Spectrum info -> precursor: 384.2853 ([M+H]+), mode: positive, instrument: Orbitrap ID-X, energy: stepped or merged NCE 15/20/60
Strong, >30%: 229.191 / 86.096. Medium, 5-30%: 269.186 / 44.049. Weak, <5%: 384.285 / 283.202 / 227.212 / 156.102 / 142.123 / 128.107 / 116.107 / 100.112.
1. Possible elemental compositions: C20H37N3O4 (-1.0 ppm), C14H38N7O3P (+1.7 ppm), C21H38FN3S (+2.5 ppm), C20H40ClF2NO (+3.6 ppm), C17H38FN3O5 (-4.0 ppm); 11 CHNOPSFCl formulas within 5 ppm
2. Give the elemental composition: C20H37N3O4
3. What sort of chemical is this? Organic acids and derivatives > Carboxylic acids and derivatives > Amino acids, peptides, and analogues
4. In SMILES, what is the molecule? CCCCC(C=O)NC(=O)C(CC(C)C)NC(=O)C(CC(C)C)NC(C)=O
5. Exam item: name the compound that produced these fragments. Calpain inhibitor I
